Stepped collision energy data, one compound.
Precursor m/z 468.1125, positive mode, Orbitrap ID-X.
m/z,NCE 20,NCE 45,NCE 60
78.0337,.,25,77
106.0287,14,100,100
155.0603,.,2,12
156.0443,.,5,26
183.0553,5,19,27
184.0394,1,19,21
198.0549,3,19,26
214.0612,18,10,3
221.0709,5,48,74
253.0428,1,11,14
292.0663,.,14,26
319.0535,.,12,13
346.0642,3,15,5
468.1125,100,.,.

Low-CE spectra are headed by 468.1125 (C25H18N5O3S+); high-CE spectra are headed by 106.0287 (C6H4NO+).
Adduct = [M+H]+
Fragments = 346.0642 C19H12N3O2S+; 319.0535 C18H11N2O2S+; 253.0428 C14H9N2OS+; 221.0709 C14H9N2O+; 214.0612 C11H8N3O2+; 106.0287 C6H4NO+; 78.0337 C5H4N+
Formula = C25H17N5O3S
Smiles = c1ccccc1-n1c(Sc2ccc(C=NNC(=O)c3ccncc3)o2)nc2ccccc2c1=O
